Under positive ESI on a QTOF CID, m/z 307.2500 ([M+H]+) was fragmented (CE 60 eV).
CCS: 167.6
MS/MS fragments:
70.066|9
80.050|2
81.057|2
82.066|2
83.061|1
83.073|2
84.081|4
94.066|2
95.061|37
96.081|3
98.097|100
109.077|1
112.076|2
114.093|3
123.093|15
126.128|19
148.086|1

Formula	C17H30N4O
Precursor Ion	C17H31N4O+
Diagnostic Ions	84.081 = tetrahydropyridinium (piperidine type)
Smiles	Cn1cc(C2(C)CN(CCCN3CCCCC3)CCO2)cn1
